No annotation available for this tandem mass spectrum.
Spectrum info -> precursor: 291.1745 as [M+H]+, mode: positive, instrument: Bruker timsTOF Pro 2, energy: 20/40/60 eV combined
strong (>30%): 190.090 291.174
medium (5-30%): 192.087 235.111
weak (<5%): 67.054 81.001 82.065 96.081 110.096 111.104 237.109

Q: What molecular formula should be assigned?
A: C13H26N2O3S
Q: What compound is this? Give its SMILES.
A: O=C(CN(C)C1CCCC1S(C)(=O)=O)NC(C)(C)C
